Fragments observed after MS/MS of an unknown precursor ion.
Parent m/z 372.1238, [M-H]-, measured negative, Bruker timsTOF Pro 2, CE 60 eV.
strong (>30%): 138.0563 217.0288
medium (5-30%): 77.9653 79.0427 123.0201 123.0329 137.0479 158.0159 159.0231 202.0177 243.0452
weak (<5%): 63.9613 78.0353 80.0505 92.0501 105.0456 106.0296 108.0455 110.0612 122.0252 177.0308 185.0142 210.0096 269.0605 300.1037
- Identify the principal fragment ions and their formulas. 217.0288 C7H9N2O4S-, 138.0563 C7H8NO2-, 77.9653 NO2S-
- What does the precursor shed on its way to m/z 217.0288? C8H13NO2
- Provide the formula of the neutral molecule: C15H23N3O6S
- What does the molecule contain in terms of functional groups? ester; methoxy; sulfonamide; carbamate; piperidine
- Structure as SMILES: CCOC(=O)N1CCC(NS(=O)(=O)c2cc(C(=O)OC)n(C)c2)CC1
